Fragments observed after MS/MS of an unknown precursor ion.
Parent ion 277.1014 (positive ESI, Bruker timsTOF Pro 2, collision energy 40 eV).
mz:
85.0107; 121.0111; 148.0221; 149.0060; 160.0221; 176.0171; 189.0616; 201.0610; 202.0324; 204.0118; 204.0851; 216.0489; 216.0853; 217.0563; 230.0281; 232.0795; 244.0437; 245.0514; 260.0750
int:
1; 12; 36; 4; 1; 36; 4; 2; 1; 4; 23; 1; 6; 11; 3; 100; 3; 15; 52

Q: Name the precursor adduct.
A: [M+H]+
Q: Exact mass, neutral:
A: 276.0932
Q: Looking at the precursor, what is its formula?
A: C14H17N2O2S+
Q: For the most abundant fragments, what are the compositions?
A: 260.0750 C14H14NO2S+, 232.0795 C13H14NOS+, 148.0221 C8H6NS+
Q: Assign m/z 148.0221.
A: C8H6NS+
Q: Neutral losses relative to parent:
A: H3N (ammonia) to 260.0750, CH3NO (formamide (or NH3 + CO)) to 232.0795
Q: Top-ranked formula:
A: C14H16N2O2S
Q: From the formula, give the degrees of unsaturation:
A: 8
Q: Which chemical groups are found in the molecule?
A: amide; phenol; benzene ring; thiazole
Q: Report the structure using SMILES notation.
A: CC(C)(C)c1nc(-c2ccc(O)c(C(N)=O)c2)cs1
